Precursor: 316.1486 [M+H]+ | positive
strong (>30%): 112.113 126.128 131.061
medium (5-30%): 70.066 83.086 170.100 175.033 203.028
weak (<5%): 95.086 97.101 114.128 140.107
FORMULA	C17H21N3OS
FRAGMENTS	131.061 C8H7N2+, 126.128 C8H16N+, 112.113 C7H14N+
SMILES	CC1CC(C)CN(C(=O)CSc2ncnc3ccccc23)C1
INSTRUMENT	Bruker timsTOF Pro 2
COLLISION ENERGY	40 eV
CCS	179.4
